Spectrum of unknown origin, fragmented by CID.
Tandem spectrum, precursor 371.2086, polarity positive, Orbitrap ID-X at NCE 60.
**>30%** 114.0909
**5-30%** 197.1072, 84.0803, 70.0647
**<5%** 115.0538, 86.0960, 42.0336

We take [M+H]+, so the intact neutral weighs 371.2086 - 1.0073 = 370.2013 Da.
Within 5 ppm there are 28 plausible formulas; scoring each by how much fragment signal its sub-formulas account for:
C11H28FN8O3P +2.0 ppm, 97%
C20H26N4O3 +2.2 ppm, 100%
C10H27FN10O2S -2.7 ppm, 97%
C10H24F2N10O3 +3.3 ppm, 97%
C12H30N6O5S +4.0 ppm, 97%
Candidate C20H26N4O3 preferred (+2.2 ppm, RDBE 10); candidates such as C10H24F2N10O3 achieve the same coverage only with more heteroatom kinds.
Working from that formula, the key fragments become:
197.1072 C13H13N2+, loss of C7H14N2O3
114.0909 C6H12NO+, loss of C14H15N3O2
84.0803 C5H10N+, loss of C15H17N3O3
70.0647 C4H8N+, loss of C16H19N3O3
42.0336 C2H4N+, loss of C18H23N3O3
Pieces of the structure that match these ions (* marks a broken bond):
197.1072 *Cc1ccccc1C(C*)c1cnn(C)c1
114.0909 *CCN1CCOCC1
Formula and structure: C20H26N4O3; C1c2ccccc2C(c2cnn(C)c2)CN1C(=O)OCCN1CCOCC1
